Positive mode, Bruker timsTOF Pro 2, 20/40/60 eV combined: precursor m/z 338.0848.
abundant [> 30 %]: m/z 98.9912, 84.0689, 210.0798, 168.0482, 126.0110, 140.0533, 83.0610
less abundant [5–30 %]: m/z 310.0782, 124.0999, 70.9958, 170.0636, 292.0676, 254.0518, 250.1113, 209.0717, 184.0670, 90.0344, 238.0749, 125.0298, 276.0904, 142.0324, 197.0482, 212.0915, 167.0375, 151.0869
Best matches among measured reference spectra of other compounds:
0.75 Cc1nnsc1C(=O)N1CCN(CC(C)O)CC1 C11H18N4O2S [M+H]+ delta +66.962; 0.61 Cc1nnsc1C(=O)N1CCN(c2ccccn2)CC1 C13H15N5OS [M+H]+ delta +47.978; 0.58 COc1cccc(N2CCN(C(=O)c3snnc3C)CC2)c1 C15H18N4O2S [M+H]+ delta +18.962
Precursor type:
[M+H]+
Which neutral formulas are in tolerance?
C14H16ClN5OS (+3.3 ppm), C13H17F2NO5S (-6.0 ppm), C9H16ClF4N5S (+7.2 ppm), C12H20NO6PS (+7.8 ppm), C13H15ClF3N3O2 (-8.8 ppm); 86 CHNOPSFCl formulas within 10 ppm
Top-ranked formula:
C14H16ClN5OS
Can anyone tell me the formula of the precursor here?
C14H17ClN5OS+
Candidate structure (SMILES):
Cc1nnsc1C(=O)N1CCN(Cc2ccc(Cl)cn2)CC1
